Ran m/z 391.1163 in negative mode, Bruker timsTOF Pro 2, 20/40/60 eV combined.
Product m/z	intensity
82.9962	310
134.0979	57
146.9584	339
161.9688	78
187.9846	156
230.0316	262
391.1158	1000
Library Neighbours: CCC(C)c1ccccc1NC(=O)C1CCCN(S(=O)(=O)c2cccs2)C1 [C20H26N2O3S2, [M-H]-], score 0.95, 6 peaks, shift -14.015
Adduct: [M-H]-
Neutral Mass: 392.1228
Candidate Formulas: C19H24N2O3S2 (+1.9 ppm), C10H25ClN6O6S (-2.3 ppm), C19H24F4S2 (-5.0 ppm); 160 CHNOPSFCl formulas within 10 ppm
Formula: C19H24N2O3S2
Groups: amide; sulfonamide; benzene ring; piperidine; thiophene
Smiles: CC(C)c1ccccc1NC(=O)C1CCCN(S(=O)(=O)c2cccs2)C1
Name: N-[2-(propan-2-yl)phenyl]-1-(thiophene-2-sulfonyl)piperidine-3-carboxamide
